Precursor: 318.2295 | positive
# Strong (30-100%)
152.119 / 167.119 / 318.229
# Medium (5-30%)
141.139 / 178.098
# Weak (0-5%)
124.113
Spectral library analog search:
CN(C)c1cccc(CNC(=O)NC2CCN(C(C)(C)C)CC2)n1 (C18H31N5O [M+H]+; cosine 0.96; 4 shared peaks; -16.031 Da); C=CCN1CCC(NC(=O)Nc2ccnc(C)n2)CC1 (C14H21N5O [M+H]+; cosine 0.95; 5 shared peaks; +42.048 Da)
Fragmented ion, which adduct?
[M+H]+
Formula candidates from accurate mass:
C14H28FN5O2 (-1.5 ppm), C17H27N5O (+2.1 ppm), C17H35NS2 (+3.6 ppm); 8 CHNOPSFCl formulas within 10 ppm
Composition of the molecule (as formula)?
C17H27N5O
Which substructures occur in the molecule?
tertiary amine, urea, piperidine, pyrazole
Annotation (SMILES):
C=CCN1CCC(NC(=O)N2CCCCC2c2cn[nH]c2)CC1
MS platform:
Bruker timsTOF Pro 2
Energy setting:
20 eV
CCS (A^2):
178.5
